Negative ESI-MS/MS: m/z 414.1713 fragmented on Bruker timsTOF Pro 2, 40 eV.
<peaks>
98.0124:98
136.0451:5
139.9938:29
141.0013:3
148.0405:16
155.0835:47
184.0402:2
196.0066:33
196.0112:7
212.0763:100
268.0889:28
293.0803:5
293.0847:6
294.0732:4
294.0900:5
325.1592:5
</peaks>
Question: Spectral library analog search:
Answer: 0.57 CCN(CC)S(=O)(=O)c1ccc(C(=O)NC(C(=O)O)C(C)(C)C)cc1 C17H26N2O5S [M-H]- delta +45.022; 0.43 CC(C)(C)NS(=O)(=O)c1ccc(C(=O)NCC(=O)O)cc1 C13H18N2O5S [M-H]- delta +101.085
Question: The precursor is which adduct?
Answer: [M+HCOO]-
Question: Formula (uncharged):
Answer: C17H27N3O4S
Question: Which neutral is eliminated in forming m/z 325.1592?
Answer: C2H3NO3
Question: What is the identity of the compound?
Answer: 2-{N-tert-butyl-1-[4-(diethylsulfamoyl)phenyl]formamido}acetamide
Question: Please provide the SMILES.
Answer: CCN(CC)S(=O)(=O)c1ccc(C(=O)N(CC(N)=O)C(C)(C)C)cc1
